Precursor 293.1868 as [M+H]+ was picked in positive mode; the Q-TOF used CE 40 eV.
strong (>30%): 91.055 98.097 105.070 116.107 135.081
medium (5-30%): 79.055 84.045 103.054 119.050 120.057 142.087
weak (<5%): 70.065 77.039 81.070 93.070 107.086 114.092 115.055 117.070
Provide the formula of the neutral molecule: C16H24N2O3
Notes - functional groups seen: methoxy; urea; benzene ring; morpholine
Assigned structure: c1cc(COC)ccc1CNC(=O)N1CC(C)OC(C)C1
Molecule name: N-{[4-(methoxymethyl)phenyl]methyl}-2,6-dimethylmorpholine-4-carboxamide
